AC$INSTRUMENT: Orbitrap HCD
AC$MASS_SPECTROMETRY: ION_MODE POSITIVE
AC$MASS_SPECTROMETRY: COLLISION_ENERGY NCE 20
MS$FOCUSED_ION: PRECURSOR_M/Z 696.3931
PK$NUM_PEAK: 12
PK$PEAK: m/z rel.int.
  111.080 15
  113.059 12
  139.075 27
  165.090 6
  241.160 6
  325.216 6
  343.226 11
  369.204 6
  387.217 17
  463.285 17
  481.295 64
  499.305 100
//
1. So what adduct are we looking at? [M+NH4]+
2. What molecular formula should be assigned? C36H54O12
3. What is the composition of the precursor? C36H58NO12+
4. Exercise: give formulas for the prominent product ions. 499.305 C30H43O6+, 481.295 C30H41O5+, 463.285 C30H39O4+, 139.075 C8H11O2+, 111.080 C7H11O+
5. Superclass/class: Lipids and lipid-like molecules > Steroids and steroid derivatives > Steroidal glycosides
6. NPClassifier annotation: Terpenoids; Triterpenoids; Cucurbitane triterpenoids
7. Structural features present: ketone; alcohol; glycoside; steroid-type tetracycle
8. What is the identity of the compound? arvenin III
9. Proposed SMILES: CC(C)(O)C=CC(=O)C(C)(O)C1C(O)CC2(C)C3CC=C4C(CC(OC5OC(CO)C(O)C(O)C5O)C(=O)C4(C)C)C3(C)C(=O)CC12C
10. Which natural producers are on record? Picrorhiza kurrooa, Bryonia cretica
